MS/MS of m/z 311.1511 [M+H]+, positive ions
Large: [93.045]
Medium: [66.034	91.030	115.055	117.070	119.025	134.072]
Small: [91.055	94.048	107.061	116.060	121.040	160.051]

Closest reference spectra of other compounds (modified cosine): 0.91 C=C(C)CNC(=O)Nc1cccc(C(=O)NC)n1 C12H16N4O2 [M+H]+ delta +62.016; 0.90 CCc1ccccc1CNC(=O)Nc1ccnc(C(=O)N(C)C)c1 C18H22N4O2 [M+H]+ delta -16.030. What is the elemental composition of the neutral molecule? C17H18N4O2. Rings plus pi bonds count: 11. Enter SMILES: c1(C(=O)NC)cccc(NC(=O)NC2Cc3ccccc3C2)n1. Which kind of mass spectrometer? Bruker timsTOF Pro 2. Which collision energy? 60 eV. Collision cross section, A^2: 176.4.
